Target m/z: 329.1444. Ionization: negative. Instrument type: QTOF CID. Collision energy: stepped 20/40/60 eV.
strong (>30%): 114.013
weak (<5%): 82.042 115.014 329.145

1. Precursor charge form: [M-H]-
2. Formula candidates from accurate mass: C17H22N4OS (+0.7 ppm), C14H29ClFO3P (-3.1 ppm), C10H27N4O4PS (+7.9 ppm), C13H28ClFN2O2S (-8.3 ppm); 45 CHNOPSFCl formulas within 10 ppm
3. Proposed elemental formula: C17H22N4OS
4. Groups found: amide, thioether, benzene ring
5. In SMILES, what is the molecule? Cc1nnc(SCCC(=O)NC2CCCCc3ccccc32)[nH]1
6. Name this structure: 3-[(5-methyl-4H-1,2,4-triazol-3-yl)sulfanyl]-N-{6,7,8,9-tetrahydro-5H-benzo[7]annulen-5-yl}propanamide
